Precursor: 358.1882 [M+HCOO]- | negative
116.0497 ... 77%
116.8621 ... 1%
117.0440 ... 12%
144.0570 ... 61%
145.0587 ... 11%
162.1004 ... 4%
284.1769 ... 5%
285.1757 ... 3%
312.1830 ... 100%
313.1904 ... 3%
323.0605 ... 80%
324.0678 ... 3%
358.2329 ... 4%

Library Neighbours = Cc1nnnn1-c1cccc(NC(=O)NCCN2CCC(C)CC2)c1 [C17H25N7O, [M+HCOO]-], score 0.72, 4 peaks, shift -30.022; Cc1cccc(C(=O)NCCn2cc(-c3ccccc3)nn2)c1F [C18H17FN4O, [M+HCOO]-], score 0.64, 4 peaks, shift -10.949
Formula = C17H23N5O
Smiles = n1nn(CCNC(=O)N2CCCCCC2)cc1-c1ccccc1
Instrument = Bruker timsTOF Pro 2
Collision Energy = 20/40/60 eV combined
Ccs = 186.7
